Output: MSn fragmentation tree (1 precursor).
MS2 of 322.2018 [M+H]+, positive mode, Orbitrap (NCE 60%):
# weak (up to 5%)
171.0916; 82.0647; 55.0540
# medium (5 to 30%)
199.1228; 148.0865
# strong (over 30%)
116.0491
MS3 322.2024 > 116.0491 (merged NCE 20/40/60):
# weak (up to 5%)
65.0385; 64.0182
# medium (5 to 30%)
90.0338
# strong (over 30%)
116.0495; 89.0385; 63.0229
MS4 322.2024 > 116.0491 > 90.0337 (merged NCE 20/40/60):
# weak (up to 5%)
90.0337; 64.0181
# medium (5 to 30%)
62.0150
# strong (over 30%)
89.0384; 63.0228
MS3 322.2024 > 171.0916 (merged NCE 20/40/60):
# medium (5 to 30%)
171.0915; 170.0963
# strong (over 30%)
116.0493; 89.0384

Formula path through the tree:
C19H24N5+ -(C11H18N4)-> C8H6N+ -(C2H2)-> C6H4N+
C19H24N5+ -(C8H13N3)-> C11H11N2+
{"formula": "C19H23N5", "smiles": "Cc1cnc(N(C)C2CCCN(Cc3cccc(C#N)c3)C2)nc1", "name": "3-({3-[methyl(5-methylpyrimidin-2-yl)amino]piperidin-1-yl}methyl)benzonitrile"}
